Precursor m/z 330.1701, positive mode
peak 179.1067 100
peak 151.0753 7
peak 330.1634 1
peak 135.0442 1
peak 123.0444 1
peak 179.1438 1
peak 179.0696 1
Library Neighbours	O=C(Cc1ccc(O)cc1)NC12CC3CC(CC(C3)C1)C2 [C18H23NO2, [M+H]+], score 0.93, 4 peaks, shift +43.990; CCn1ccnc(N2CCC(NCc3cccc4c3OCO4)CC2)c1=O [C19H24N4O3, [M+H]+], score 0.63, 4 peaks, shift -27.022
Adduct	[M+H]+
Formula	C19H23NO4
Fragments	179.1067 C11H15O2+, 151.0753 C9H11O2+
Groups	secondary amine; benzene ring
Smiles	O(CC)c1cc(CNCc2ccc3c(c2)OCO3)ccc1OCC
Instrument	Orbitrap ID-X
Collision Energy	NCE 15
